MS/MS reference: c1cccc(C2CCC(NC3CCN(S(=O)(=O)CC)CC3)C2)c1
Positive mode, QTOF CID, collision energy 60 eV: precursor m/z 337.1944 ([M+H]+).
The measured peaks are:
mass/charge, rel. int., assignment
122.0272, 4, C3H8NO2S+
118.0655, 9, 
117.0704, 2, C9H9+
112.1127, 2, C7H14N+
91.0546, 100, C7H7+
84.0814, 44, C5H10N+
82.0654, 5, C5H8N+
CCS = 182.4
